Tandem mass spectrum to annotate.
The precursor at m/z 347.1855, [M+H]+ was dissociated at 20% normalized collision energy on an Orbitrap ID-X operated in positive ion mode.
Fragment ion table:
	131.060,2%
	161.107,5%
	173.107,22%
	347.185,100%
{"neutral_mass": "346.1794", "formula": "C21H22N4O", "groups": "amide; benzene ring; indole; imidazole", "smiles": "c1ccc2c(CC(=O)NCc3ccc4c(c3)ncn4C(C)C)c[nH]c2c1", "name": "2-(1H-INDOL-3-YL)-N-{[1-(PROPAN-2-YL)-1H-1,3-BENZODIAZOL-5-YL]METHYL}ACETAMIDE"}
